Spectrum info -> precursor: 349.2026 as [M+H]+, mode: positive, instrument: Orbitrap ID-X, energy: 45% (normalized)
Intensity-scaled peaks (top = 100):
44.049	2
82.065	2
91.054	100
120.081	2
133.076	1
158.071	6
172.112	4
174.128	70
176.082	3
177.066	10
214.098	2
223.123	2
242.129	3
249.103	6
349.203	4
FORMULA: C21H24N4O
SMILES: Cc1ccn2cc(C(=O)NC3CCN(Cc4ccccc4)CC3)nc2c1
